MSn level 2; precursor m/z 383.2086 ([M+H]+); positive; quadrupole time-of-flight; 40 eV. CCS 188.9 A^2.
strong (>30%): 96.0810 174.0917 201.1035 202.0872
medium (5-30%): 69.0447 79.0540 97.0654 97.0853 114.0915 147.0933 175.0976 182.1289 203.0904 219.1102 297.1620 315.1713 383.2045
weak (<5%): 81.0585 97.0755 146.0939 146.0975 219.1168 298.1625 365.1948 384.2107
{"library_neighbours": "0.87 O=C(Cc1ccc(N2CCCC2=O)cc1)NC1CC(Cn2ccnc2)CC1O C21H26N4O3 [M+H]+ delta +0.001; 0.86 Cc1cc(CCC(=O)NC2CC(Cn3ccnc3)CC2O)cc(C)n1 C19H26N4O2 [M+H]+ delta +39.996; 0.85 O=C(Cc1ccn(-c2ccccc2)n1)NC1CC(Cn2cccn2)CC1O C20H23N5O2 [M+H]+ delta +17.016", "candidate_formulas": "C21H26N4O3 (+2.2 ppm), C20H31ClN2O3 (-2.6 ppm), C17H30F3N2O2P (+4.2 ppm), C19H25F3N4O (+8.6 ppm); 62 CHNOPSFCl formulas within 10 ppm", "formula": "C21H26N4O3", "fragments": "202.0872 C12H12NO2+, 201.1035 C12H13N2O+, 174.0917 C11H12NO+, 114.0915 C6H12NO+, 96.0810 C6H10N+", "smiles": "C1(NC(=O)Cc2cccc(N3CCCC3=O)c2)CC(Cn2ccnc2)CC1O", "name": "rac-N-[(1R,2R)-2-hydroxy-4-[(1H-imidazol-1-yl)methyl]cyclopentyl]-2-[3-(2-oxopyrrolidin-1-yl)phenyl]acetamide"}
